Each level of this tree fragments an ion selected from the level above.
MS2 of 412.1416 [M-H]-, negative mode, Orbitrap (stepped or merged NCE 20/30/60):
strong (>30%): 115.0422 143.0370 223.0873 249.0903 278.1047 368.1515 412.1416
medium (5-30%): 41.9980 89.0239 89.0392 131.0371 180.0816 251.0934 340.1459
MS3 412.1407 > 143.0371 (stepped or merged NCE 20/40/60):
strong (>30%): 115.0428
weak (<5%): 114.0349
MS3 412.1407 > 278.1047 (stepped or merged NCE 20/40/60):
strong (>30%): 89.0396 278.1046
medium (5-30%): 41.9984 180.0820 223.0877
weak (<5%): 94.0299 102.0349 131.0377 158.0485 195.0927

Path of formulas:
C23H18N5O3- -(C8H6O2)-> C15H12N5O-
{"formula": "C23H19N5O3", "smiles": "c1(-c2ccc(C(=O)NCc3cccnc3)cc2)cn(Cc2ccc(C(=O)O)cc2)nn1"}
